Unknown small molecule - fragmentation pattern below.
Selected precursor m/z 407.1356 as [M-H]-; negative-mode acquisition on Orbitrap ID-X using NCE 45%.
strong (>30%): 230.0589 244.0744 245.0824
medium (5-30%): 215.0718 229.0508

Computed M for [M-H]-: 407.1356 + 1.0073 = 408.1429
Tolerance 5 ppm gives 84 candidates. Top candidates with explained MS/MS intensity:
C21H28O4S2 -0.1 ppm, 100%
C11H18F2N10O5 -0.2 ppm, 100%
C21H20N4O5 -1.2 ppm, 100%
C15H21N8O4P +1.3 ppm, 100%
C20H24O9 +2.1 ppm, 100%
Fragment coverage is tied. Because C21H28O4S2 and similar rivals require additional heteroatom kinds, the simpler C20H24O9 is chosen (+2.1 ppm; RDBE 9).
Fragment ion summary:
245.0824 C14H13O4-, loss of an anhydrohexose (C6H10O5)
244.0744 C14H12O4-, loss of C6H11O5
230.0589 C13H10O4-, loss of C7H13O5
229.0508 C13H9O4-, loss of C7H14O5
215.0718 C13H11O3-, loss of C7H12O6
Cleavage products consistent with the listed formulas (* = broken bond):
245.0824 *Oc1cc(OC)c2c(O)c(C(C)=O)c(C)cc2c1
244.0744 *Oc1cc(OC)c2c(O)c(C(C)=O)c(C)cc2c1
Name: Tinnevellin glucoside; Formula: C20H24O9; SMILES: c12cc(OC3OC(CO)C(O)C(O)C3O)cc(OC)c1c(O)c(C(C)=O)c(C)c2
Biosynthetic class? Polyketides; Naphthalenes; Naphthalenes and derivatives
